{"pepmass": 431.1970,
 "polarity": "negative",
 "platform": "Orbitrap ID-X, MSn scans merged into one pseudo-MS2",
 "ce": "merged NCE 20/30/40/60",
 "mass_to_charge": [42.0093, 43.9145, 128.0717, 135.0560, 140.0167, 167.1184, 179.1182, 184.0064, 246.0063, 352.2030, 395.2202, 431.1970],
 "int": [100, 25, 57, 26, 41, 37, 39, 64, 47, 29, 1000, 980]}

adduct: [M+Cl]-
candidate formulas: C18H37O7P (-0.2 ppm), C21H28N6O2 (+0.6 ppm), C26H33FS (-2.8 ppm), C18H34F2N2O3S (+4.5 ppm); 29 CHNOPSFCl formulas within 5 ppm
formula: C21H28N6O2
smiles: O=C(NC1CCN(C(=O)CCc2ccccc2)CC1)C1CCc2nnnn2CC1
